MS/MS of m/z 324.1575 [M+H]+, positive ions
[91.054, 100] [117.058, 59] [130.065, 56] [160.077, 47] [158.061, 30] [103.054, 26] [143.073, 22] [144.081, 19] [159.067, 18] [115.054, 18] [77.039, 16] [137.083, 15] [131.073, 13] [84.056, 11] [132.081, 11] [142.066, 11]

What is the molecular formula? C16H17N7O
Which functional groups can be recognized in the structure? amide, benzene ring
Identify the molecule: 4-{2-methyl-5H,6H,7H,8H-[1,2,4]triazolo[1,5-a]pyrazine-7-carbonyl}-1-(3-methylphenyl)-1H-1,2,3-triazole
Structure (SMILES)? Cc1cccc(-n2cc(C(=O)N3CCn4nc(C)nc4C3)nn2)c1
Instrument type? Bruker timsTOF Pro 2
CE: 60 eV
CCS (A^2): 185.4
